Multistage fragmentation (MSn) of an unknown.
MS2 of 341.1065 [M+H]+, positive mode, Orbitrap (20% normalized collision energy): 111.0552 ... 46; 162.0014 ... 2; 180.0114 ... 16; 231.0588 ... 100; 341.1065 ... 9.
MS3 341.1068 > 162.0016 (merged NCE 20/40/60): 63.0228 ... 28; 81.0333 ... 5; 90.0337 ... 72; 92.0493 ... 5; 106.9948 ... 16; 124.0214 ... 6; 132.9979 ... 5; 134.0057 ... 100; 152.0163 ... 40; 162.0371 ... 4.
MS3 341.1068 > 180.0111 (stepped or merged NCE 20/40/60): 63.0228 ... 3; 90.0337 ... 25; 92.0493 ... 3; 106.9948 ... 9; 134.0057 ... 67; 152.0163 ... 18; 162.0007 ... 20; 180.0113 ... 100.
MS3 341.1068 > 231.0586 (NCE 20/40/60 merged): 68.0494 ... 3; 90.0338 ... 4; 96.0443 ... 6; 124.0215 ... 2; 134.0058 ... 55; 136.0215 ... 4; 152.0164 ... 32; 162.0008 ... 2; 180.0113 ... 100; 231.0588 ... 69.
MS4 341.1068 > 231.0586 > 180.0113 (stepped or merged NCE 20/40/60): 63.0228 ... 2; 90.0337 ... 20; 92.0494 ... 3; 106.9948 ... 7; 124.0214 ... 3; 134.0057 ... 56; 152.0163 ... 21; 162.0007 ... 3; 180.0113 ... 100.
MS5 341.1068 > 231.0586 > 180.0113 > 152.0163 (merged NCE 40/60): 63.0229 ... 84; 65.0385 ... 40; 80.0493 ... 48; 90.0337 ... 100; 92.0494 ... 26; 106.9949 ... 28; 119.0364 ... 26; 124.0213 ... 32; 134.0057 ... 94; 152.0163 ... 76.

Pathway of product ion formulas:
C17H17N4O2S+ -(C9H13N3O)-> C8H4NOS+
C17H17N4O2S+ -(C5H6N2O)-> C12H11N2OS+
Best-fit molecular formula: C17H16N4O2S
Which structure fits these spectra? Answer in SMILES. Cc1nccc(OC2CCN(C(=O)c3nc4ccccc4s3)C2)n1
